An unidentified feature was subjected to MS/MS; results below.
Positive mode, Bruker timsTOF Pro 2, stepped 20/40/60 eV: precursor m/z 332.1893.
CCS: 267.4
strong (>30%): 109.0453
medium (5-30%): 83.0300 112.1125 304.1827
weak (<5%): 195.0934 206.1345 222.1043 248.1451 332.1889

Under [M+H]+, neutral M equals 332.1893 - 1.0073 = 331.1820 Da.
22 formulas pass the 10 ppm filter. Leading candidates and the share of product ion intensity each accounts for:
C14H23F2N5O2 +0.1 ppm, 89%
C15H27FN3O2P -1.4 ppm, 93%
C17H22FN5O +3.6 ppm, 95%
C14H26FN5OS -6.6 ppm, 88%
best_formula=C17H22FN5O ppm_error=+3.6 rdbe=9
Fragment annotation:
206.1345 C13H17FN+, loss of C4H6N4O
112.1125 C7H14N+, loss of C10H9FN4O
109.0453 C7H6F+, loss of C10H17N5O; fluorobenzyl
Structure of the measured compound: N-cyclohexyl-N-[(4-fluorophenyl)methyl]-2-(5-methyl-1H-1,2,3,4-tetrazol-1-yl)acetamide, C17H22FN5O, Cc1nnnn1CC(=O)N(Cc1ccc(F)cc1)C1CCCCC1.
